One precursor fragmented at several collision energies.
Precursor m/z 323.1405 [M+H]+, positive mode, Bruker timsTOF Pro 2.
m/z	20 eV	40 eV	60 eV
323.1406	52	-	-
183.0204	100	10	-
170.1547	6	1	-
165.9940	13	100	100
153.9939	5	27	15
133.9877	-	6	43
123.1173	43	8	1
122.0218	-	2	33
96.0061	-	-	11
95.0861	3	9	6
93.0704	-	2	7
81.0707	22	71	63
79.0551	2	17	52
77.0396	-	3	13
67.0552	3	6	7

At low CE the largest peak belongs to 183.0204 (C5H6F3N2S+); by high CE, 165.9940 (C5H3F3NS+) is largest.
FRAGMENTS	183.0204 C5H6F3N2S+, 165.9940 C5H3F3NS+, 153.9939 C4H3F3NS+, 123.1173 C9H15+, 81.0707 C6H9+
FORMULA	C14H21F3N2OS
SMILES	CC(C)C(NCc1nc(C(F)(F)F)cs1)C1(CO)CCC1
